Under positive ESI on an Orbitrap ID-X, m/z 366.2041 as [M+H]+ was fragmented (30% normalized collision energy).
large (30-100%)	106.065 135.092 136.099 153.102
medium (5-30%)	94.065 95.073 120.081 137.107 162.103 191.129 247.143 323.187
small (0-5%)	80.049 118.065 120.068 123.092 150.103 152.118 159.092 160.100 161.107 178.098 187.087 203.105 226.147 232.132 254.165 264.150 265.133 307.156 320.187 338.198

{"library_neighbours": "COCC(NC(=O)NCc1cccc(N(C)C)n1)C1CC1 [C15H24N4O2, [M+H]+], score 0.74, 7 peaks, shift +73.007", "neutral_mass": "365.1964", "formula": "C19H23N7O", "fragments": "187.087 C11H11N2O+; 162.103 C9H12N3+; 137.107 C8H13N2+; 136.099 C8H12N2+; 135.092 C8H11N2+; 120.081 C8H10N+; 106.065 C7H8N+; 94.065 C6H8N+", "smiles": "C(=O)(NCc1cccc(N(C)C)n1)C(Cc1ccccc1)n1nnnc1C"}
